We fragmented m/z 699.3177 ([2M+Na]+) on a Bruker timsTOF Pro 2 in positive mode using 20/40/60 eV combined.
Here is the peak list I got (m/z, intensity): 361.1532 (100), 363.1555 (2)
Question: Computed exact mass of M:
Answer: 338.1630
Question: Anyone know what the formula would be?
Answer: C20H22N2O3
Question: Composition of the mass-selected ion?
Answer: C40H44N4NaO6+
